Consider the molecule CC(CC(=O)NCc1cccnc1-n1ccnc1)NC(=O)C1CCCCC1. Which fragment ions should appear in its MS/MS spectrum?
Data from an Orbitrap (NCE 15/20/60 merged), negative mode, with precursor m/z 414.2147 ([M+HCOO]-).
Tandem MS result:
41.998:4(CNO-)  44.998:6  50.003:2(C3N-)  67.030:47(C3H3N2-)  93.045:3(C5H5N2-)
126.092:7(C7H12NO-)  131.061:6(C8H7N2-)  144.056:10(C8H6N3-)  172.087:18(C10H10N3-)  368.209:100(C20H26N5O2-)
